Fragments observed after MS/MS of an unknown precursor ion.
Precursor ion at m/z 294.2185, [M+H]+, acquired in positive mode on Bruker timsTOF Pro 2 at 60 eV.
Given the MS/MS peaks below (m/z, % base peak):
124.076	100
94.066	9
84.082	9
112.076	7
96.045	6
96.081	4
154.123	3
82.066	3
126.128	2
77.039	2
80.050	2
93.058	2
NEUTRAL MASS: 293.2103
PRECURSOR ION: C16H28N3O2+
FRAGMENTS: 124.076 C7H10NO+, 112.076 C6H10NO+, 96.045 C5H6NO+, 94.066 C6H8N+, 84.082 C5H10N+
FORMULA: C16H27N3O2
GROUPS: amide; tertiary amine; piperidine
SMILES: C1CC(C(=O)NCc2oc(CC)nc2C)CCN1C(C)C
